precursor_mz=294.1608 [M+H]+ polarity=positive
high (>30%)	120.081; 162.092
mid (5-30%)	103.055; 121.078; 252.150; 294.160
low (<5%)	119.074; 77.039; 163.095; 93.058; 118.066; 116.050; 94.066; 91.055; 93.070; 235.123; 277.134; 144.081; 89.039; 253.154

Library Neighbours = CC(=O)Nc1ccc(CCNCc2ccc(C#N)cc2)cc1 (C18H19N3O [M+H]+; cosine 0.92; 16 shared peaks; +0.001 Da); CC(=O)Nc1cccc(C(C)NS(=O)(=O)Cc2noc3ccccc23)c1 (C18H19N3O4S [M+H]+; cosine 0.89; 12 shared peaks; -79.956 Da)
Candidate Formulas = C18H19N3O (+2.4 ppm), C10H20F5N3O (+3.0 ppm), C16H24NO2P (-3.2 ppm), C8H17F2N9O (+3.8 ppm); 16 CHNOPSFCl formulas within 10 ppm
Formula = C18H19N3O
Fragments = 252.150 C16H18N3+; 162.092 C10H12NO+; 120.081 C8H10N+; 119.074 C8H9N+; 118.066 C8H8N+; 103.055 C8H7+; 93.058 C6H7N+; 77.039 C6H5+
Groups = amide; secondary amine; nitrile; benzene ring
Smiles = CC(=O)Nc1ccc(CCNCc2cccc(C#N)c2)cc1
Instrument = Bruker timsTOF Pro 2
Collision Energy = stepped 20/40/60 eV
Ccs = 170.2
